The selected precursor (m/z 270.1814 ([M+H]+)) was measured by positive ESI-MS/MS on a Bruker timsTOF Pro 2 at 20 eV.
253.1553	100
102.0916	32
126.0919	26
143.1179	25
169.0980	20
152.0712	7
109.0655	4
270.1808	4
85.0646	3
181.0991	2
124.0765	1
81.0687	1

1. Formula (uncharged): C13H23N3O3
2. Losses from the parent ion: H3N (ammonia) to 253.1553
3. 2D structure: NC(=O)C1CCCCC1NC(=O)NCC1CCCO1
4. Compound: 2-({[(oxolan-2-yl)methyl]carbamoyl}amino)cyclohexane-1-carboxamide
